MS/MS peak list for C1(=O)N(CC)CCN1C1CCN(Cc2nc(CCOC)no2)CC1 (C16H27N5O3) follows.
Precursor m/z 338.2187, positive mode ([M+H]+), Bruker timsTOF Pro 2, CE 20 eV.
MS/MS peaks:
peak_mz    Rel. Int.
96.081     0.145
167.119    0.321
210.161    1.000
338.219    0.247
Collision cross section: 181.3
